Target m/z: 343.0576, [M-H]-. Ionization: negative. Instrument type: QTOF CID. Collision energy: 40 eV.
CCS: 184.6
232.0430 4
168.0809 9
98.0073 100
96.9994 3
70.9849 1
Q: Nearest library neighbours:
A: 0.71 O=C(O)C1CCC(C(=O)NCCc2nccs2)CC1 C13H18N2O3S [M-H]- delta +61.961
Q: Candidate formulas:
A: C15H18FO4PS (+0.4 ppm), C17H16N2O2S2 (-1.3 ppm), C10H21N2O5PS2 (+5.6 ppm), C16H12F4O4 (-6.7 ppm); 120 CHNOPSFCl formulas within 10 ppm
Q: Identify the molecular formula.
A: C17H16N2O2S2
Q: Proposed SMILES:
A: O=S(=O)(NCCc1nccs1)c1ccc(-c2ccccc2)cc1
